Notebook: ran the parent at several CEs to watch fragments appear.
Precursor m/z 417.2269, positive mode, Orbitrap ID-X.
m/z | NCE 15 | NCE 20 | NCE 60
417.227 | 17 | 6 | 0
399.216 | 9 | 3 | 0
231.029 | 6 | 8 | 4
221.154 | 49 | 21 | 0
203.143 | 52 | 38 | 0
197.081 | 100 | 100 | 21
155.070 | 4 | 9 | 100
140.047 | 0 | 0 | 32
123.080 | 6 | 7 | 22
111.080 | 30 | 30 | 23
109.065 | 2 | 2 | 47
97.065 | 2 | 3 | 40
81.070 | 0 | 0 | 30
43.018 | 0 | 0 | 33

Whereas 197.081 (C10H13O4+) is the most intense fragment under gentle conditions, 155.070 (C8H11O3+) prevails under harsh ones.
{"adduct": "[M+H-H2O]+", "formula": "C24H34O7", "class": "Lipids and lipid-like molecules > Fatty Acyls > Fatty alcohols", "name": "Verrucosidinol", "smiles": "COc1c(C)c(C(C)(O)C(O)C(C)=CC(C)=CC2(C)OC(C)C3(C)OC23)oc(=O)c1C", "reported_from": "Penicillium aurantiogriseum"}
